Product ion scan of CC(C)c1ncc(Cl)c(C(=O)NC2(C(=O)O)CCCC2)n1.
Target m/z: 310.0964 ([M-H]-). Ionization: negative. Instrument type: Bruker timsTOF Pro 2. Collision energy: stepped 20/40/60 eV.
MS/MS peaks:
121.0772 | 7 [C7H9N2-]
149.1088 | 3
155.0379 | 41 [C7H8ClN2-]
186.0670 | 8 [C10H8N3O-]
187.1238 | 3
201.0907 | 13
202.0983 | 7 [C11H12N3O-]
202.1345 | 6 [C12H16N3-]
214.0979 | 6 [C12H12N3O-]
215.1059 | 3
230.1294 | 100 [C13H16N3O-]
238.1116 | 16 [C12H17ClN3-]
266.1059 | 9 [C13H17ClN3O-]
310.0963 | 56 [C14H17ClN3O3-]
